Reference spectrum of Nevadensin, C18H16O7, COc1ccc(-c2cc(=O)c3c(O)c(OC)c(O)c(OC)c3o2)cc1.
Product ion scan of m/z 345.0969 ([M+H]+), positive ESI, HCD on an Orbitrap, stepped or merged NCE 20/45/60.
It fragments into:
132.0570 3
133.0648 13
135.0441 7
137.0596 5
154.9976 12
180.0057 2
182.9928 26
198.0161 2
201.0031 7
221.1173 3
228.0783 3
284.0683 2 C16H12O5+
287.0555 9 C15H11O6+
312.0631 14 C17H12O6+
315.0503 70 C16H11O7+
330.0737 5 C17H14O7+
345.0969 100 C18H17O7+
